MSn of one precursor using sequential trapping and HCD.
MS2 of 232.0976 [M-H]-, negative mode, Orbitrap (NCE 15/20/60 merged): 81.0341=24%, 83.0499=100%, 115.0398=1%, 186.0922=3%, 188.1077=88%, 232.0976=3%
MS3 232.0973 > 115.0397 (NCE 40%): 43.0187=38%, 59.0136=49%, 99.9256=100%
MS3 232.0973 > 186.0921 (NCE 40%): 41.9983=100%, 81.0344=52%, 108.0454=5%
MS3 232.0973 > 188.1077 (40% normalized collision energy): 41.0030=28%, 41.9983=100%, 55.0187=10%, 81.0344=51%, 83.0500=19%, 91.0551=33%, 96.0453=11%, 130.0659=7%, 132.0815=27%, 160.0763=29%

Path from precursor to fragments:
C13H14NO3- -(CH2O2)-> C12H12NO-
C13H14NO3- -(CO2)-> C12H14NO-
FORMULA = C13H15NO3
SMILES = O=C(O)C(c1ccccc1)N1CCCCC1=O
